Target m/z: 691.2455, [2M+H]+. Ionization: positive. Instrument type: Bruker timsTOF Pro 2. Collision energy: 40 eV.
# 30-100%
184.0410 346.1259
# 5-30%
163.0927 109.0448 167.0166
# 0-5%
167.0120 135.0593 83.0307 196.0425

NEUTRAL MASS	345.1176
FORMULA	C19H17F2NO3
FRAGMENTS	184.0410 C8H7FNO3+; 109.0448 C7H6F+
DIAGNOSTIC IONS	109.0448 = fluorobenzyl
SMILES	O=C(O)c1ccc(C(=O)NC2(Cc3cccc(F)c3)CCC2)c(F)c1
NAME	3-fluoro-4-({1-[(3-fluorophenyl)methyl]cyclobutyl}carbamoyl)benzoic acid
